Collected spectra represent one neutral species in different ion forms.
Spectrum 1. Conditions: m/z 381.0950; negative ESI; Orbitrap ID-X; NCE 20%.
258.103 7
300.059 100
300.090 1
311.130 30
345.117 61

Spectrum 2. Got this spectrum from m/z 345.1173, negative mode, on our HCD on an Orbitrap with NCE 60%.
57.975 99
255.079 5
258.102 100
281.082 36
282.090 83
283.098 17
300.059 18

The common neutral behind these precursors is 346.1256 from 381.0950 as [M+Cl]-; 346.1246 from 345.1173 as [M-H]-.
- From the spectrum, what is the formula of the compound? C20H18N4S
- What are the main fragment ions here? from the [M+Cl]- precursor, 345.117 C20H17N4S-; 258.103 C17H12N3-
- Connectivity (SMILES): CCNC(=S)Nc1ccc(-c2nccc3c2[nH]c2ccccc23)cc1
